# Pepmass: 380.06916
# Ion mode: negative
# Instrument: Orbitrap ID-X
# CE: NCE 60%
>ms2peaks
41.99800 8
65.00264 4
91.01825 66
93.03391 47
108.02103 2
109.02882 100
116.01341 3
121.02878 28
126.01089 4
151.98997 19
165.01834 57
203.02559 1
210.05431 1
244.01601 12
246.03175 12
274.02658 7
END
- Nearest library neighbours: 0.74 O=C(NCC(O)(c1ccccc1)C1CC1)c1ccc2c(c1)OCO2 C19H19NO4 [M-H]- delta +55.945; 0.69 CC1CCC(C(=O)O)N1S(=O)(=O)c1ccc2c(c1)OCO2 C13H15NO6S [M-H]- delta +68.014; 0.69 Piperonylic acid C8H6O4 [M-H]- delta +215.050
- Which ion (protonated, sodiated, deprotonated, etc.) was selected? [M-H]-
- Which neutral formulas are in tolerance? C21H16ClNO4 (-0.9 ppm), C12H22Cl2FNO7 (+1.8 ppm), C13H16N7O3PS (-2.3 ppm), C11H16FN5O7S (+2.6 ppm), C14H13ClF5N5 (-4.0 ppm); 78 CHNOPSFCl formulas within 5 ppm
- Formula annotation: C21H16ClNO4
- Peak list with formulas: 246.03175 C13H9ClNO2-, 244.01601 C13H7ClNO2-, 109.02882 C6H5O2-, 93.03391 C6H5O-, 91.01825 C6H3O-
- Key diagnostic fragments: 41.99800 = cyanate
- What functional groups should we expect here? amide, alcohol, benzene ring, aryl chloride
- Inferred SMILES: O=C(Nc1ccc(Cl)cc1C(O)c1ccccc1)c1ccc2c(c1)OCO2
